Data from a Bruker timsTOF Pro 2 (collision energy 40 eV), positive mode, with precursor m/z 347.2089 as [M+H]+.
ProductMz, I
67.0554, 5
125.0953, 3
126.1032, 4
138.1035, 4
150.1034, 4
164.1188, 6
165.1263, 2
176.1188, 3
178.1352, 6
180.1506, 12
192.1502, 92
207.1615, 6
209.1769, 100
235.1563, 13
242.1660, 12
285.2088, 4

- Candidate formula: C18H26N4O3
- Notes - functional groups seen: carboxylic acid, amide, piperidine
- Proposed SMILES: CC(C)c1nc(CC2CCN(C(=O)C3(C(=O)O)CC=CC3)CC2)n[nH]1
- Name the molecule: 1-(4-{[5-(propan-2-yl)-1H-1,2,4-triazol-3-yl]methyl}piperidine-1-carbonyl)cyclopent-3-ene-1-carboxylic acid
